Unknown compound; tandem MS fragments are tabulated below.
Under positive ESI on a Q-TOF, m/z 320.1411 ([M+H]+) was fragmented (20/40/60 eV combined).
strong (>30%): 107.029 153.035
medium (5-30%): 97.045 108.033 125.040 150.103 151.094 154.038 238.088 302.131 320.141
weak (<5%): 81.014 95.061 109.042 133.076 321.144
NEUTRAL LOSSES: H2O (water) to 302.131
FORMULA: C16H18FN3O3
GROUPS: amide, alcohol, benzene ring, pyrazole, aryl fluoride
SMILES: Cn1cc(C2OCCC2NC(=O)c2ccc(CO)c(F)c2)cn1
